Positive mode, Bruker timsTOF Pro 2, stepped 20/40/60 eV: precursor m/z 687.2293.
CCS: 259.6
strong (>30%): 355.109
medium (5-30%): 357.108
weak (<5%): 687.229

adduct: [2M+Na]+
formula: C17H20N2O3S
rdbe: 9
